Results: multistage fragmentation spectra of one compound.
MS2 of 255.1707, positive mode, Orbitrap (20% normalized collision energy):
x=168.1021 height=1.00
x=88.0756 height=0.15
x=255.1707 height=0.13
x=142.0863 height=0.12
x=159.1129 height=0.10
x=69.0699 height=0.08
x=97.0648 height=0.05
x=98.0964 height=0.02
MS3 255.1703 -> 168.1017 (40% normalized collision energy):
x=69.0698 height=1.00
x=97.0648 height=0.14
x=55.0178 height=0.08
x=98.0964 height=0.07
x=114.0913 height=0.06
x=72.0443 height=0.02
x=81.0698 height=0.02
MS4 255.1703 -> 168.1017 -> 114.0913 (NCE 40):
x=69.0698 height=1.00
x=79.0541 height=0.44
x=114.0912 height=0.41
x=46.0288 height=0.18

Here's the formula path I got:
C13H23N2O3+ -(C4H9NO)-> C9H14NO2+ -(C3H2O)-> C6H12NO+
{"adduct": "[M+H]+", "formula": "C13H22N2O3", "smiles": "O=C(NCCC(=O)N1CCOCC1)C1CCCC1"}
